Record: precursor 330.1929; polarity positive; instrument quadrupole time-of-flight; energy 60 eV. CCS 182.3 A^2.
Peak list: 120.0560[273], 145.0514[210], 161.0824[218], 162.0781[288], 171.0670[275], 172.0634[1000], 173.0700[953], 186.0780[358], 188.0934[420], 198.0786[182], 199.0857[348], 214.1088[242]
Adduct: [M+H]+
Formula: C17H23N5O2
Fragments: 214.1088 C11H12N5+; 198.0786 C10H8N5+; 188.0934 C9H10N5+; 186.0780 C9H8N5+; 171.0670 C9H7N4+; 162.0781 C7H8N5+; 145.0514 C7H5N4+
Groups: alcohol; pyridine
Smiles: OCC1CC(Nc2nc3cccnc3nc2NC2CC(CO)C2)C1
